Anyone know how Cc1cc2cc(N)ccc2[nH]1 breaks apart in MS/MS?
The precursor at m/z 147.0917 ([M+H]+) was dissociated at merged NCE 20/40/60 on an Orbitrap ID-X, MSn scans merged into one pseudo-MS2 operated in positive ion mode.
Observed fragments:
51.0229:24 77.0385:19[C6H5+] 78.0338:3 78.0463:5 79.0416:3 80.0494:3 102.0464:3 103.0542:40 104.0494:33 105.0447:4 105.0573:8 130.0653:11[C9H8N+] 131.0605:30[C8H7N2+] 132.0682:62[C8H8N2+] 145.0763:2 147.0913:100[C9H11N2+]
